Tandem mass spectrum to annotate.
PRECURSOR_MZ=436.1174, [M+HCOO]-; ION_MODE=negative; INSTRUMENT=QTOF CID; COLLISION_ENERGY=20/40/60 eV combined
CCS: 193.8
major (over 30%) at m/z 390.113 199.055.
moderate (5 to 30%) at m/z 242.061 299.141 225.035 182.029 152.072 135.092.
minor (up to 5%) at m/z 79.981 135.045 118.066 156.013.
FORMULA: C18H21N3O5S
NAME: 3-[2-(1,3-dioxaindan-5-yl)ethyl]-1-[1-(3-sulfamoylphenyl)ethyl]urea
SMILES: CC(NC(=O)NCCc1ccc2c(c1)OCO2)c1cccc(S(N)(=O)=O)c1
